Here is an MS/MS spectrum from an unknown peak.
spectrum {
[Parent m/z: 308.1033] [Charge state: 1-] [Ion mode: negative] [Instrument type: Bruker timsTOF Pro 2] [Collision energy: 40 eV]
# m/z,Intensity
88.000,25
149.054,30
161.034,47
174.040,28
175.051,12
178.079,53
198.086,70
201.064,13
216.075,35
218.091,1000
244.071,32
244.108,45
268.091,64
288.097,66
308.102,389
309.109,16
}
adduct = [M-H]-
neutral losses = FH (hydrogen fluoride) to 288.097
formula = C12H15F4N3O2
smiles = O=C(OCCF)N1CCC(c2ncc(C(F)(F)F)[nH]2)CC1
